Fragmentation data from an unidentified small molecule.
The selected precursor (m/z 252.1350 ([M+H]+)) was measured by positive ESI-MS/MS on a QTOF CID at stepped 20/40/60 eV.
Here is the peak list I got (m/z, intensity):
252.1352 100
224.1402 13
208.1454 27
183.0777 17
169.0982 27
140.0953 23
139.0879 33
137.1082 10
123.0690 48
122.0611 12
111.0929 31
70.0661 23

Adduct [M+H]+ -> M = 252.1350 - 1.0073 = 251.1277 Da
9 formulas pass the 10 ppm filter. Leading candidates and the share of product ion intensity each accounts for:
C12H17N3O3 +2.9 ppm, 100%
C10H19F2N3S +3.8 ppm, 30%
C7H18ClN7O +6.3 ppm, 69%
m/z 208.1454 -> C11H18N3O+ (from C12H17N3O3); no match within C7H18ClN7O.
Since C12H17N3O3 explains more fragment intensity than any rival, it was chosen (+2.9 ppm, RDBE 6).
Peak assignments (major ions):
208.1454 C11H18N3O+, loss of CO2
169.0982 C8H13N2O2+, loss of C4H5NO
140.0953 C7H12N2O+, loss of C5H6NO2
139.0879 C7H11N2O+, loss of C5H7NO2
123.0690 C7H9NO+, loss of C5H9N2O2
111.0929 C6H11N2+, loss of C6H7NO3
70.0661 C4H8N+, loss of C8H10N2O3; pyrrolinium (proline/pyrrolidine immonium)
Substructure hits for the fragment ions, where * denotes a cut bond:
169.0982 *CCC(*)n1nc(CCC)oc1=O
123.0690 *C1CCN(C2CC2)C1=O
70.0661 *CN(*)C1CC1
Our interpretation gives 3-(1-cyclopropyl-2-oxopyrrolidin-3-yl)-5-propyl-2,3-dihydro-1,3,4-oxadiazol-2-one (C12H17N3O3): CCCc1nn(C2CCN(C3CC3)C2=O)c(=O)o1
